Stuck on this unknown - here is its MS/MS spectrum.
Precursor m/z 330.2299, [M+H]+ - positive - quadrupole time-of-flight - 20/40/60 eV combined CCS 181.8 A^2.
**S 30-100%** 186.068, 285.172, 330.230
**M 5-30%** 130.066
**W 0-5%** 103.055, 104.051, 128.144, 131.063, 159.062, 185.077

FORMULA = C18H27N5O
GROUPS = amide; tertiary amine; pyridine; pyrazole
SMILES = CC(C)CC(CN(C)C)NC(=O)c1cn(C)nc1-c1ccncc1
NAME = N-[(2S)-1-(dimethylamino)-4-methylpentan-2-yl]-1-methyl-3-(pyridin-4-yl)-1H-pyrazole-4-carboxamide
